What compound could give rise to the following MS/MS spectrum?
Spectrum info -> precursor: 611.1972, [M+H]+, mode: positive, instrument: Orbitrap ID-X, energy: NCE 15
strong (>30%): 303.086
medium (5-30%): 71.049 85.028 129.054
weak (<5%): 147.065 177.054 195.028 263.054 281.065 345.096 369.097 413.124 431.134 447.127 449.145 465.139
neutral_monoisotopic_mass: 610.1898. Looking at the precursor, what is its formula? C28H35O15+. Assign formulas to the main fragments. 345.096 C18H17O7+; 303.086 C16H15O6+; 281.065 C13H13O7+; 147.065 C6H11O4+; 129.054 C6H9O3+; 85.028 C4H5O2+; 71.049 C4H7O+. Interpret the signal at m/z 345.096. C18H17O7+. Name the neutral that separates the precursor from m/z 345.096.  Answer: C10H18O8. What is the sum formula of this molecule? C28H34O15. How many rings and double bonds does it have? 12. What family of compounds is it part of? Flavonoid glycosides. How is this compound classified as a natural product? Shikimates and Phenylpropanoids / Flavonoids / Flavanones. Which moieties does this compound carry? ketone; phenol; alcohol; methoxy; glycoside; benzene ring. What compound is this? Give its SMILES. OCC1OC(Oc2cc(O)c3c(c2)OC(c2ccc(OC)c(O)c2)CC3=O)C(OC2OC(C)C(O)C(O)C2O)C(O)C1O. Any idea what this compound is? Neohesperidin. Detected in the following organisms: Citrus reticulata, Citrus deliciosa, Citrus maxima, Citrus japonica and others.
